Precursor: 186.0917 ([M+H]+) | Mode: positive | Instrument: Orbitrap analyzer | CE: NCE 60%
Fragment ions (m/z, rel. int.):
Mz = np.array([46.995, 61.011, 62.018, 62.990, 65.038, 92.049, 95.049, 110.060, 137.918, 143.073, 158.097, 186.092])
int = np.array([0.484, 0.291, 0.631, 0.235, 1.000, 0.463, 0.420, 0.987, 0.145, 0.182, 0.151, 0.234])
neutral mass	185.0841
precursor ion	C12H12NO+
fragments	158.097 C11H12N+; 143.073 C10H9N+; 110.060 C6H8NO+; 92.049 C6H6N+
neutral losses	CO (carbon monoxide) to 158.097
formula	C12H11NO
rdbe	8
class	Organoheterocyclic compounds > Pyridines and derivatives > Hydropyridines
groups	benzene ring, pyridine
smiles	Cc1ccc(=O)n(-c2ccccc2)c1
name	Pirfenidone
